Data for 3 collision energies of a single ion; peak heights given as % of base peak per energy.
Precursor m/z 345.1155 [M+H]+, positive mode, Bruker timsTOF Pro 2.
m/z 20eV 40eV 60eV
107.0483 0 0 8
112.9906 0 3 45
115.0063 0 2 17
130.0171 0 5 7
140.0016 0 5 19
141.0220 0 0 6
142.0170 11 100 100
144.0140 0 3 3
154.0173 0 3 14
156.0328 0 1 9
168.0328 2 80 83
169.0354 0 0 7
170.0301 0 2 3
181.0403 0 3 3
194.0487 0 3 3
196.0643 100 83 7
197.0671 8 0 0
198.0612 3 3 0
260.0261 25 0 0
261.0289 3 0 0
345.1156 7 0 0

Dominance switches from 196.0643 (C9H11ClN3+) to 142.0170 (C5H5ClN3+) across the collision energy range.
1. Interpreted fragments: 260.0261 C9H11ClN3O2S+, 196.0643 C9H11ClN3+, 168.0328 C7H7ClN3+, 154.0173 C6H5ClN3+, 142.0170 C5H5ClN3+, 140.0016 C5H3ClN3+, 115.0063 C4H4ClN2+, 112.9906 C4H2ClN2+
2. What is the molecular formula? C14H21ClN4O2S
3. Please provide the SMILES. O=S(=O)(C1CCN(c2ncc(Cl)cn2)CC1)N1CCCCC1
